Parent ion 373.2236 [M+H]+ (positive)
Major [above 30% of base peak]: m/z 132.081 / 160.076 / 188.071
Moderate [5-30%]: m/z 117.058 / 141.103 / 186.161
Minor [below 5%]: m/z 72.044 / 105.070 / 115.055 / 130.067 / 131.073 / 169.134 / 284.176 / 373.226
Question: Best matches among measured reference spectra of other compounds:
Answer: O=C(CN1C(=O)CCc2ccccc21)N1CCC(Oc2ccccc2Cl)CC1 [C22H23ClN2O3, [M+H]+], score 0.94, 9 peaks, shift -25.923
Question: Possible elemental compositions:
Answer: C20H28N4O3 (+0.5 ppm), C17H35ClF2N2S (-3.8 ppm), C12H29FN6O6 (+8.2 ppm); 47 CHNOPSFCl formulas within 10 ppm
Question: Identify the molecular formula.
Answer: C20H28N4O3
Question: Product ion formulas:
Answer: 188.071 C11H10NO2+; 186.161 C9H20N3O+; 160.076 C10H10NO+; 141.103 C7H13N2O+; 132.081 C9H10N+; 117.058 C8H7N+; 115.055 C9H7+
Question: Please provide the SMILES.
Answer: CN(C)C(=O)N1CCN(C(=O)CN2C(=O)CCc3ccccc32)C(C)(C)C1
Question: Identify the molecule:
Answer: N,N,3,3-tetramethyl-4-[2-(2-oxo-1,2,3,4-tetrahydroquinolin-1-yl)acetyl]piperazine-1-carboxamide
Question: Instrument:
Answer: Bruker timsTOF Pro 2
Question: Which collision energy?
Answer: 20/40/60 eV combined
Question: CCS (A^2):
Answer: 184.6
